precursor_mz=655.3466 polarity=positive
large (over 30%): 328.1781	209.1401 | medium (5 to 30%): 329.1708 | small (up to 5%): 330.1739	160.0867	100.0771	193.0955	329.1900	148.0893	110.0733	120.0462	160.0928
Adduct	[2M+H]+
Formula	C17H21N5O2
Groups	amide, methoxy, pyridine, pyrrolidine
Smiles	COC1CC(c2nc(C3CC3)n[nH]2)N(C(=O)Cc2cccnc2)C1
Instrument	Bruker timsTOF Pro 2
Collision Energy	40 eV
Ccs	252.9
